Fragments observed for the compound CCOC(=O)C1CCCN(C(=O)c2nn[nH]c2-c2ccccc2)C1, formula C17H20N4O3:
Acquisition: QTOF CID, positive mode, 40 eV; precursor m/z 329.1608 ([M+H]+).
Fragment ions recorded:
**over 30%** 182.097,172.051 [C9H6N3O+],146.061 [C9H8NO+],118.066 [C8H8N+],116.050,112.076 [C6H10NO+],103.055 [C8H7+],84.081 [C5H10N+]
